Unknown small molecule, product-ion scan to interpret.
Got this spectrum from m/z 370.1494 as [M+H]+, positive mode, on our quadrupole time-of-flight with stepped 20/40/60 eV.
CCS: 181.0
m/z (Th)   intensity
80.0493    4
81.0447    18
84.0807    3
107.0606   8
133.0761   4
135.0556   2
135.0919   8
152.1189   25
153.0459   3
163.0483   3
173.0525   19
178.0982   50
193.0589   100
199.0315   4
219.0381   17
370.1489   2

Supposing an [M+H]+ ion, M works out to 370.1494 - 1.0073 = 369.1421 Da.
Formula: C16H18F3N5O2, +2.3 ppm, RDBE 9 (one of 80 candidates at 10 ppm).
Product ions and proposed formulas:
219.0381 C8H6F3N2O2+, loss of C8H13N3
193.0589 C7H8F3N2O+, loss of C9H11N3O
173.0525 C7H7F2N2O+, loss of C9H12FN3O
135.0919 C8H11N2+, loss of C8H8F3N3O2
107.0606 C6H7N2+, loss of C10H12F3N3O2
81.0447 C4H5N2+, loss of C12H14F3N3O2
80.0493 C5H6N+, loss of C11H13F3N4O2
Answer: C16H18F3N5O2, O=C(Nc1cccn(CC(F)(F)F)c1=O)N1CCCCC1c1cn[nH]c1
